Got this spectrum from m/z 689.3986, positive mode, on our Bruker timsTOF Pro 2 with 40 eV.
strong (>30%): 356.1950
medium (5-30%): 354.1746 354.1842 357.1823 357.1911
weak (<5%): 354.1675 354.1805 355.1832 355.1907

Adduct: [2M+Na]+. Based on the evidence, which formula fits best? C18H27N3O3.
